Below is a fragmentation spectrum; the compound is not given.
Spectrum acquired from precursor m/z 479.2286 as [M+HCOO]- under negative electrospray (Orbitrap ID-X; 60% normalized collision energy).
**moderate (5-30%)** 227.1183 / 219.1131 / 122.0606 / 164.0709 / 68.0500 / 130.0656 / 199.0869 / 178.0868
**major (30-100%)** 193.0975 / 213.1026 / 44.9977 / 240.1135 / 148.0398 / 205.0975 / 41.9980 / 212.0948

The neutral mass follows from [M+HCOO]- as 479.2286 - 44.9982 = 434.2304 Da.
Accurate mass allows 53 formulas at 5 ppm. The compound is C25H30N4O3 (-3.2 ppm, 13 rings plus double bonds).
Assign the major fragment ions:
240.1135 C14H14N3O-, loss of C12H17NO4
227.1183 C14H15N2O-, loss of C12H16N2O4
213.1026 C13H13N2O-, loss of C13H18N2O4
205.0975 C11H13N2O2-, loss of C15H18N2O3
193.0975 C10H13N2O2-, loss of C16H18N2O3
148.0398 C8H6NO2-, loss of C18H25N3O3
41.9980 CNO-, loss of C25H31N3O4; cyanate
Product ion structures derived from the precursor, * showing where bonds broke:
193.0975 *N(*)CC(=O)NCc1cccc(OC)c1
148.0398 *Oc1cccc(CNC(*)=O)c1
Structure: COc1cccc(CNC(=O)CN2CCC3(CC2)N=C(c2ccc(C)c(C)c2)C(=O)N3)c1 (C25H30N4O3).
Any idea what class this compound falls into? Carboxylic acids and derivatives
